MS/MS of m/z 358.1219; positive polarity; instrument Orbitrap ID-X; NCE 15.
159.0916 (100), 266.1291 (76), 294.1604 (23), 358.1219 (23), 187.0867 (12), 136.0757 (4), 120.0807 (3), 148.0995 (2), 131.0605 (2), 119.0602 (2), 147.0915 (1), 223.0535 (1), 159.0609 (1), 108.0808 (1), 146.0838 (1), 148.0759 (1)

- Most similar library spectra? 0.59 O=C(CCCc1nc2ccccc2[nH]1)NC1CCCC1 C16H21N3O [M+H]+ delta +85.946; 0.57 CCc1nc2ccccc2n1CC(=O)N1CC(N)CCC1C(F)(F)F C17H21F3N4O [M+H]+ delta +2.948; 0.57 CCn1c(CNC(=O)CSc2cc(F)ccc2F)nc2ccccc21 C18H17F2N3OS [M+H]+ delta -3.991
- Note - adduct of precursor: [M+H]+
- Possible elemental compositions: C18H19N3O3S (-0.2 ppm), C16H13F2N7O (-1.0 ppm), C15H23ClF3NOS (+1.5 ppm), C12H25Cl2N5OS (-3.0 ppm); 43 CHNOPSFCl formulas within 5 ppm
- Based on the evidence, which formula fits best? C18H19N3O3S
- Candidate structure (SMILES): CN(C(=O)CN1c2ccccc2N(C2CC2)S1(=O)=O)c1ccccc1
